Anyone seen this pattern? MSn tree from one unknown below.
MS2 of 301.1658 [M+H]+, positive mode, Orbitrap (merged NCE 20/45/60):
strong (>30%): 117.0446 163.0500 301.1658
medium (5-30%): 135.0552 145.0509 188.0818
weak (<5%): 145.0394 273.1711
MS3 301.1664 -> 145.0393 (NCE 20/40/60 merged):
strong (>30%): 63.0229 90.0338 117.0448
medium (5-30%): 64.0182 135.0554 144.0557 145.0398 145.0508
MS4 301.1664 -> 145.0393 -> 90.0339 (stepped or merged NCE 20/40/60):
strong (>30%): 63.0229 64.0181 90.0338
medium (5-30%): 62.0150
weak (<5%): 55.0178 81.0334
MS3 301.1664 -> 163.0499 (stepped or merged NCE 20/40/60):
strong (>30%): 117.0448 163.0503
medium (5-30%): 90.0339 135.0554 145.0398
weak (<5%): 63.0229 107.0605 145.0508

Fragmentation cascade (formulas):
C16H21N4O2+ -(C8H16N2O)-> C8H5N2O+ -(C2HNO)-> C6H4N+
What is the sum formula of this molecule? C16H20N4O2. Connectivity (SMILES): CC(C)CC1C(=O)NCCN1C(=O)c1cc2cnccc2[nH]1.
